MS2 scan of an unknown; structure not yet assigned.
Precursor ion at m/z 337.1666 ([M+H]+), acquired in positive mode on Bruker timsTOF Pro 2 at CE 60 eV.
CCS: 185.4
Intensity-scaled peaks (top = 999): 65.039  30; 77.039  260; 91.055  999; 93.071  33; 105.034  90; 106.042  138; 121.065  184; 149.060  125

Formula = C19H20N4O2
Smiles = CCc1n[nH]c(-c2ccccc2NC(=O)c2ccc(C)c(OC)c2)n1
Name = N-[2-(3-ethyl-1H-1,2,4-triazol-5-yl)phenyl]-3-methoxy-4-methylbenzamide
